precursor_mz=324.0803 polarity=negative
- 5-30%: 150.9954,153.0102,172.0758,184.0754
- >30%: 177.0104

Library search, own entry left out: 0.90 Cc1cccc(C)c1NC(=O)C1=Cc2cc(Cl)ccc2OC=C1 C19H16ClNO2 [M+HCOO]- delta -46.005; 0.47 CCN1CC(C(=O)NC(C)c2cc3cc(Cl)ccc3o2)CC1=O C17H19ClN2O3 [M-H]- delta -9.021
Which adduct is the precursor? [M-H]-
What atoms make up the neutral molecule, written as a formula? C17H15N3O2S
Structure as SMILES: CCOc1ccc(-c2cccc(NC(=O)c3cccs3)c2)nn1
MS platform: Orbitrap ID-X
Energy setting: NCE 45%
